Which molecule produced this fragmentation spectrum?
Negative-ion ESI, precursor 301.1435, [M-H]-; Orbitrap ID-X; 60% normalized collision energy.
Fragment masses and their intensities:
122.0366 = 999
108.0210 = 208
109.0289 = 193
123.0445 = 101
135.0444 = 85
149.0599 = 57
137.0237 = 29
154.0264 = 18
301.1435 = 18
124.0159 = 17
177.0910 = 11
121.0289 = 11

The [M-H]- assignment implies a neutral mass of 301.1435 + 1.0073 = 302.1508 Da.
13 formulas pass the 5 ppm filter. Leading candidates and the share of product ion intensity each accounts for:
C12H23N4O3P 0.0 ppm, 99%
C11H19FN6O3 +1.7 ppm, 99%
C18H22O4 -3.4 ppm, 100%
C16H21F3O2 +4.7 ppm, 96%
Taking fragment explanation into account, C18H22O4 ranks highest (-3.4 ppm; RDBE 8).
Consistent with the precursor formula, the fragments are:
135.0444 C8H7O2-, loss of C10H14O2
123.0445 C7H7O2-, loss of C11H14O2
122.0366 C7H6O2-, loss of C11H15O2
109.0289 C6H5O2-, loss of C12H16O2
108.0210 C6H4O2-, loss of C12H17O2
Everything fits Masoprocol, C18H22O4, SMILES c1(O)cc(CC(C)C(C)Cc2ccc(O)c(O)c2)ccc1O.
Stereochemistry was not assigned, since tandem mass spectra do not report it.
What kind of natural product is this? Shikimates and Phenylpropanoids > Lignans > Dibenzylbutane lignans
